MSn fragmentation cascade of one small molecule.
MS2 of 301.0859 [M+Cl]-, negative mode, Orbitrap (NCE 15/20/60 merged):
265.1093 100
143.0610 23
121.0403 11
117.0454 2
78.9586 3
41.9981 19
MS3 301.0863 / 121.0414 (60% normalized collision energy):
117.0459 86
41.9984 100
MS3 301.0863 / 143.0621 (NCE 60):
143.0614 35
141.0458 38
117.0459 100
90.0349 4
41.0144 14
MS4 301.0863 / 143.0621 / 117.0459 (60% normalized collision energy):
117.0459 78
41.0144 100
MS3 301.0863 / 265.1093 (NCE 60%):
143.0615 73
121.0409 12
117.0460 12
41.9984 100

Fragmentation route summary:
C15H14ClN4O-, minus C9H9ClN2 gives C6H5N2O-
C15H14ClN4O-, minus C6H7ClN2O gives C9H7N2-, minus C2H2 gives C7H5N2-
C15H14ClN4O-, minus ClH gives C15H13N4O-
Elemental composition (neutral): C15H14N4O. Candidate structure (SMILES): c12ccccc1[nH]c(C(C)NC(=O)c1cccnc1)n2.
